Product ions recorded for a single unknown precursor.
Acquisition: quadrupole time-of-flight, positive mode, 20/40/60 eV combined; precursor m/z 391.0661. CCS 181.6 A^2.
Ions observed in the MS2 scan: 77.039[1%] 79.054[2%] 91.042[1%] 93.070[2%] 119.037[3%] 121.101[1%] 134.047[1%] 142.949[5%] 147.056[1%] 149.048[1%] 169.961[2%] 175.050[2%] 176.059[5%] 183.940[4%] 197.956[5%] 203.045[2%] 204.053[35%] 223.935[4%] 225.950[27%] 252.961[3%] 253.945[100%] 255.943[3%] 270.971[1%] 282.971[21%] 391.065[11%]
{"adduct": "[M+H]+", "formula": "C18H19BrN2O3", "smiles": "C(=O)(c1cc2c(cc1Br)NC(=O)CO2)N1CC(C2CC2)C1C1CC1"}
